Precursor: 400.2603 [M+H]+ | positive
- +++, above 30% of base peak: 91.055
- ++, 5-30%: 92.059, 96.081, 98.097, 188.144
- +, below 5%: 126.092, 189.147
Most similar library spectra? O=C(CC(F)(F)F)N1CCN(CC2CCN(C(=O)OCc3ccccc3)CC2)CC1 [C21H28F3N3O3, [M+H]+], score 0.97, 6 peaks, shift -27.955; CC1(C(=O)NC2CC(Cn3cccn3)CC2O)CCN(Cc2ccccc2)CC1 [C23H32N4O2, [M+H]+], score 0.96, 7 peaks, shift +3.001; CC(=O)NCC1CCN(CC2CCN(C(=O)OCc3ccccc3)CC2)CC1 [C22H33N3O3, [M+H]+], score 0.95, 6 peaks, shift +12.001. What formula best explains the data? C23H33N3O3. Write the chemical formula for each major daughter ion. 188.144 C13H18N+; 98.097 C6H12N+; 96.081 C6H10N+; 91.055 C7H7+. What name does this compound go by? benzyl 4-[(4-cyclopropanecarbonyl-1,4-diazepan-1-yl)methyl]piperidine-1-carboxylate. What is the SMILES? O=C(OCc1ccccc1)N1CCC(CN2CCCN(C(=O)C3CC3)CC2)CC1. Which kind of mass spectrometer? Bruker timsTOF Pro 2. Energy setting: 40 eV. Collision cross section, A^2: 193.2.
